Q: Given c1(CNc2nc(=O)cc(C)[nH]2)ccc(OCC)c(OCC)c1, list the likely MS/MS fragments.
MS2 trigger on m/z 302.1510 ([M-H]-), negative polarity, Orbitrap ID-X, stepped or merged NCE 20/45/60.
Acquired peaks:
107.0249 94 C5H3N2O-
123.0435 64 C5H5N3O-
124.0513 33 C5H6N3O-
134.0248 46
136.0402 297
161.0356 122
189.0669 56
219.1133 105
243.0650 60 C12H9N3O3-
244.0721 433 C12H10N3O3-
272.1037 103 C14H14N3O3-
302.1503 999 C16H20N3O3-
